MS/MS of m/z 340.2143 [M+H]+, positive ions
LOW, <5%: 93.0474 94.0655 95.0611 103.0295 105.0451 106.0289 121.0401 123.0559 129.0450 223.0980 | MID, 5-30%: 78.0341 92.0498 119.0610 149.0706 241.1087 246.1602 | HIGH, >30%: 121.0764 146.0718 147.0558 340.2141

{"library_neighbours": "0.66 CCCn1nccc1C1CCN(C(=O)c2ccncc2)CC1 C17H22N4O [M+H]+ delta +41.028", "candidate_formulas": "C16H26FN5O2 (-0.1 ppm), C16H34FNOS2 (+1.3 ppm), C19H25N5O (+3.3 ppm), C19H33NS2 (+4.7 ppm); 20 CHNOPSFCl formulas within 10 ppm", "formula": "C19H25N5O", "rdbe": "10", "smiles": "O=C(c1cccnc1NCCNc1ccccn1)N1CCC(C)CC1", "instrument": "Bruker timsTOF Pro 2", "collision_energy": "stepped 20/40/60 eV", "ccs": "184.5"}
